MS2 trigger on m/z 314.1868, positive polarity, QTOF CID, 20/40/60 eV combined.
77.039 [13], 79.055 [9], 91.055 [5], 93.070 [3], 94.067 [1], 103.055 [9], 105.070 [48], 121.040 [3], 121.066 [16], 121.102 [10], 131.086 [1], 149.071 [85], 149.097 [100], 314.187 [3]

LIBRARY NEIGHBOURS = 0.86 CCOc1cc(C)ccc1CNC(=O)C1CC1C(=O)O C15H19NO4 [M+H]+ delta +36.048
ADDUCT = [M+H]+
FORMULA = C18H23N3O2
FRAGMENTS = 149.097 C10H13O+; 149.071 C8H9N2O+; 121.102 C9H13+; 121.066 C8H9O+; 105.070 C8H9+; 103.055 C8H7+; 79.055 C6H7+; 77.039 C6H5+
SMILES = C(C)Oc1cc(C)ccc1CNC(=O)c1cnn2c1CCCC2
